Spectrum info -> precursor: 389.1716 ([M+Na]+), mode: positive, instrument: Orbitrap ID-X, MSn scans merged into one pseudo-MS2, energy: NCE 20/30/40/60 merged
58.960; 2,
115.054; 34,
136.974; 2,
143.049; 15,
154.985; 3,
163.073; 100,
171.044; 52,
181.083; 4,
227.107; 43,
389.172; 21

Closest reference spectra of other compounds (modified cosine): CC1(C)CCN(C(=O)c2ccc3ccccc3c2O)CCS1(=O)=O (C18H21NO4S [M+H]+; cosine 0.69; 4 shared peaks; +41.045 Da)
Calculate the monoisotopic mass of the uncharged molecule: 366.1831
Which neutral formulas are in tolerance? C15H27F5O4 (-1.6 ppm), C23H26O4 (-2.0 ppm), C16H26N6O2S (-3.9 ppm), C12H27F4N4O2P (+4.4 ppm), C17H32Cl2N2O2 (-4.7 ppm); 32 CHNOPSFCl formulas within 5 ppm
From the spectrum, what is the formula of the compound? C23H26O4
Major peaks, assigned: 227.107 C15H15O2+; 171.044 C11H7O2+; 163.073 C8H12NaO2+; 143.049 C10H7O+; 115.054 C9H7+
Suggested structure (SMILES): CC1(C)CC(=O)C(C2C3=C(CC(C)(C)CC3=O)Oc3ccccc32)C(=O)C1
